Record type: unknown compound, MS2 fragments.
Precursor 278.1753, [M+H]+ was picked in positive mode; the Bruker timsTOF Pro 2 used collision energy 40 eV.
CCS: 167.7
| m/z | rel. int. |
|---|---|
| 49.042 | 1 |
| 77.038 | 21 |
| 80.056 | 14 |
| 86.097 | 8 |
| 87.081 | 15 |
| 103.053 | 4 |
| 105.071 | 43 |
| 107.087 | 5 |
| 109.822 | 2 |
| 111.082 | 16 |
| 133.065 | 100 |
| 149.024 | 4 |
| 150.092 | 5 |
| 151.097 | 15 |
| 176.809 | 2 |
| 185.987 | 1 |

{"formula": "C16H23NO3", "smiles": "CCc1ccc(C(=O)NC(C)(CC(=O)O)C(C)C)cc1"}
